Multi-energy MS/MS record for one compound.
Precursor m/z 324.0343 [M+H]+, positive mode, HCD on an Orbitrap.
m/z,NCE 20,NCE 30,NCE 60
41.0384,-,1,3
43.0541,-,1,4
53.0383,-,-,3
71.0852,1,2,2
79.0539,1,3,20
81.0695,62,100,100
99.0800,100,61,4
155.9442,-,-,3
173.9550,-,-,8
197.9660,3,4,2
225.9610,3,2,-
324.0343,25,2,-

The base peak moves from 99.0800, C6H11O+, at the lowest energy to 81.0695, C6H9+, at the highest.
Formula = C13H14BrN3O2
Smiles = CC1(C)CCC(c2nc(-c3ccc(Br)cn3)no2)O1
